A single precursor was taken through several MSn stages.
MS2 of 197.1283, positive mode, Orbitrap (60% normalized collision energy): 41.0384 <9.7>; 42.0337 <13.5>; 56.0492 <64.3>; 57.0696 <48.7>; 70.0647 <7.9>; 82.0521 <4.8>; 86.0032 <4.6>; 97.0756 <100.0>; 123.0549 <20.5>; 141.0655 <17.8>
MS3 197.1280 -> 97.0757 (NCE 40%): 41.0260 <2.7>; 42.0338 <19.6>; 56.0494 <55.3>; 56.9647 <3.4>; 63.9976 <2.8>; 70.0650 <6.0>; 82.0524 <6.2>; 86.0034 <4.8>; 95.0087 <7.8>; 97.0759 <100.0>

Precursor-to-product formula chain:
C10H17N2O2+ -(C5H8O2)-> C5H9N2+
PRECURSOR_TYPE: [M+H]+
Determine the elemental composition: C10H16N2O2
Enter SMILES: Cc1nn(C(C)(C)C)c(C)c1C(=O)O
